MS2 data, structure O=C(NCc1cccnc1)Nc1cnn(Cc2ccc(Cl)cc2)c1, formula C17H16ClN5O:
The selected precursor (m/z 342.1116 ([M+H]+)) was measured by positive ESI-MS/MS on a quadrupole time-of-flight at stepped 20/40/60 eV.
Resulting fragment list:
| m/z | rel. int. | ion |
|---|---|---|
| 89.0397 | 46 | C7H5+ |
| 92.0507 | 24 | C6H6N+ |
| 93.0584 | 89 | C6H7N+ |
| 99.0005 | 31 |  |
| 125.0162 | 999 | C7H6Cl+ |
| 135.0564 | 216 |  |
| 342.1123 | 563 | C17H17ClN5O+ |
CCS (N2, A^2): 186.7
